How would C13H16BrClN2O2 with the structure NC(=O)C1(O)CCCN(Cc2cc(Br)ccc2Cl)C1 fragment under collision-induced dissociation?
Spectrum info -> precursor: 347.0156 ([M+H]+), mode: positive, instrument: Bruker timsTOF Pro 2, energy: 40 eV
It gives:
**BIG PEAKS (> 30 %)** 202.927, 204.925
**MID-SIZE PEAKS (5–30 %)** 301.993, 303.992
**SMALL PEAKS (≤ 5 %)** 98.061, 124.008, 205.933, 233.955
CCS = 166.7
